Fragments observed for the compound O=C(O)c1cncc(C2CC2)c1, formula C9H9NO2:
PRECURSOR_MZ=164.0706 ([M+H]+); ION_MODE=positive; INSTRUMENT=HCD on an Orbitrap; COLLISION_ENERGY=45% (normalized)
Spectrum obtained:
80.049   190 (C5H6N+)
91.054   604
92.049   249 (C6H6N+)
117.057   171 (C8H7N+)
118.065   906 (C8H8N+)
120.081   428 (C8H10N+)
136.076   999 (C8H10NO+)
164.071   772 (C9H10NO2+)
